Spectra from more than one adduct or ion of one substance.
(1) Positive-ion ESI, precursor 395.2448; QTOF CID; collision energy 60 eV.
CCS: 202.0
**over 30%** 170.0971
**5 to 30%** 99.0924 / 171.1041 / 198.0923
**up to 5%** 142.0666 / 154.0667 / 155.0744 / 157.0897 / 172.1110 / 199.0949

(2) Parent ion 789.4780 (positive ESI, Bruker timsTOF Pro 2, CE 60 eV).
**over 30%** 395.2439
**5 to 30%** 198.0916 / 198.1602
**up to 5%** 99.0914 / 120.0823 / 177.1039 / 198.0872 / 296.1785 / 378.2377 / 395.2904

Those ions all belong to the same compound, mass 394.2375 from 395.2448 as [M+H]+, 394.2354 from 789.4780 as [2M+H]+.
Which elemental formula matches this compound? C23H30N4O2
Which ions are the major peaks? from the [2M+H]+ precursor, 395.2439 C23H31N4O2+, 198.1602 C10H20N3O+, 198.0916 C13H12NO+
Name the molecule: 2-{4-[2-(2,4-dimethylquinolin-3-yl)acetyl]piperazin-1-yl}-1-(pyrrolidin-1-yl)ethan-1-one
Structure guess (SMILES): Cc1nc2ccccc2c(C)c1CC(=O)N1CCN(CC(=O)N2CCCC2)CC1
